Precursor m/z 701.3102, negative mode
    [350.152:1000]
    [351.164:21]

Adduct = [2M-H]-
Formula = C20H21N3O3
Fragments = 350.152 C20H20N3O3-
Rdbe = 12
Instrument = Bruker timsTOF Pro 2
Collision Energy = 40 eV
Ccs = 245.1
